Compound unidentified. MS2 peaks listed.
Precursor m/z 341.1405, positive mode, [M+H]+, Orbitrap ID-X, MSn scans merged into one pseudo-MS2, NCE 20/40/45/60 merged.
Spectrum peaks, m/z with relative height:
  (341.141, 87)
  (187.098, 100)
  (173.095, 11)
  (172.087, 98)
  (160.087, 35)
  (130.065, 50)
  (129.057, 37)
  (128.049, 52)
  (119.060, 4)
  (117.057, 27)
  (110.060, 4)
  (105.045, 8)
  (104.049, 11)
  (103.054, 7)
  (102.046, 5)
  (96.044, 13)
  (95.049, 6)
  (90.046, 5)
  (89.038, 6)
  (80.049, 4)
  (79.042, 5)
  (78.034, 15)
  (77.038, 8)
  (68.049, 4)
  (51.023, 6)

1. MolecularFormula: C18H17FN4O2
2. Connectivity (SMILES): Cn1nc(-c2ccccn2)cc1CNC(=O)COc1ccccc1F
